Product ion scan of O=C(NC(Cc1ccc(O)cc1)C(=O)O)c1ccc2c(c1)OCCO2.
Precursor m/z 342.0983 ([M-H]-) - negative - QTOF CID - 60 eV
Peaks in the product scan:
medium [5-30%]: [108.022 [C6H4O2-], 120.045 [C7H6NO-], 134.023 [C7H4NO2-], 135.033 [C7H5NO2-]]
large [>30%]: [107.013 [C6H3O2-], 109.029 [C6H5O2-], 119.050 [C8H7O-], 164.034 [C8H6NO3-]]
CCS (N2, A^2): 200.7
